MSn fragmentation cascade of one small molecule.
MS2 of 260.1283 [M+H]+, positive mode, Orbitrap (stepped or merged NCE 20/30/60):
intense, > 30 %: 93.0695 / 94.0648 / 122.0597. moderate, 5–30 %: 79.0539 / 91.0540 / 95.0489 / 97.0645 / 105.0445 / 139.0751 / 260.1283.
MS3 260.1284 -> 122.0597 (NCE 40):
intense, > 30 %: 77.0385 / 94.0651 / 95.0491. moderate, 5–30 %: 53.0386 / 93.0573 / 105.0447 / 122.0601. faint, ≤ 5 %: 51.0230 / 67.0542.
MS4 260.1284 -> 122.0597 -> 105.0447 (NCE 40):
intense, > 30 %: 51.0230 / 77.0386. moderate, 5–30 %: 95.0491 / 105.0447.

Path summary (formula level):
C15H18NO3+ -(C8H10O2)-> C7H8NO+
1. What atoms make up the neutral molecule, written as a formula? C15H17NO3
2. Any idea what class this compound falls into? Organic acids and derivatives > Carboxylic acids and derivatives > Amino acids, peptides, and analogues
3. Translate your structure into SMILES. CC=CC=CC(CC(=O)O)Nc1ccc(C=O)cc1
